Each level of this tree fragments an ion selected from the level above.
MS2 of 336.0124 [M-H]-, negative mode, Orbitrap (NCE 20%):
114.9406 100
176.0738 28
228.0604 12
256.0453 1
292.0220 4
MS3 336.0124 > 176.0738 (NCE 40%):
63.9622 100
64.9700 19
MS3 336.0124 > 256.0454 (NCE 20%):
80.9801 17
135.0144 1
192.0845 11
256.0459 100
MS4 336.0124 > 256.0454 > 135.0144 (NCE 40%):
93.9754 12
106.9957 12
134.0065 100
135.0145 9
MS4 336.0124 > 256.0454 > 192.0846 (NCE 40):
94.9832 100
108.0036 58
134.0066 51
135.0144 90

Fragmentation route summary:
C12H15ClNO4S2- -(C5HClO2S)-> C7H14NO2S-
C12H15ClNO4S2- -(CHClO2)-> C11H14NO2S2-
formula: C12H16ClNO4S2
smiles: CC1CC(C)CN(S(=O)(=O)c2cc(C(=O)O)c(Cl)s2)C1
